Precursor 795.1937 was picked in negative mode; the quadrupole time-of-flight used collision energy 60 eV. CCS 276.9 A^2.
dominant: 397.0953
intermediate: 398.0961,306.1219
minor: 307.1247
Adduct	[2M-H]-
Formula	C17H17F3N4O2S
